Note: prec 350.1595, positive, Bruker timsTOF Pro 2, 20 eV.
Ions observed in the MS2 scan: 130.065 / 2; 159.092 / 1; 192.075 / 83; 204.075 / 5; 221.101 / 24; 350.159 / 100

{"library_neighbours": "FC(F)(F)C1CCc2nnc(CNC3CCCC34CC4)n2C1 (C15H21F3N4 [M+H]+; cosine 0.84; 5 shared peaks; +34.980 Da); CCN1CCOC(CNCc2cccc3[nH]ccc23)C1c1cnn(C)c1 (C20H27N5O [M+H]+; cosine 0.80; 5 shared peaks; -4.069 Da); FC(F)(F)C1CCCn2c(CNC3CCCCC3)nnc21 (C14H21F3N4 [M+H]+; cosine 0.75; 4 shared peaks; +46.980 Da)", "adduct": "[M+H]+", "neutral_mass": "349.1514", "candidate_formulas": "C13H24ClN5O4 (+1.6 ppm), C17H18F3N5 (+2.3 ppm), C11H23ClF3N5O2 (+8.6 ppm), C18H24ClN3O2 (-10.0 ppm); 54 CHNOPSFCl formulas within 10 ppm", "formula": "C17H18F3N5", "fragments": "221.101 C8H12F3N4+; 204.075 C8H9F3N3+; 192.075 C7H9F3N3+", "smiles": "C(#N)c1ccc(C(C)NCc2nnc3n2CC(C(F)(F)F)CC3)cc1", "name": "4-[1-({[6-(trifluoromethyl)-5H,6H,7H,8H-[1,2,4]triazolo[4,3-a]pyridin-3-yl]methyl}amino)ethyl]benzonitrile"}
